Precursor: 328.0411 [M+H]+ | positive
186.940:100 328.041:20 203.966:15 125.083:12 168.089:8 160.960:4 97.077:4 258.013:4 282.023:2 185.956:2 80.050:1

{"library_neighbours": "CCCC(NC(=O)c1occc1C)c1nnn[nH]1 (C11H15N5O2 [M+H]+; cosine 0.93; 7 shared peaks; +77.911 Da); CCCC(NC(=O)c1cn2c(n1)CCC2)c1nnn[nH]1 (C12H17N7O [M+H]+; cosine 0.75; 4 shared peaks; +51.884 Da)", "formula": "C11H14BrN5O2", "smiles": "CCCC(NC(=O)c1oc(Br)cc1C)c1nnn[nH]1", "instrument": "Bruker timsTOF Pro 2", "collision_energy": "20 eV", "ccs": "166.8"}
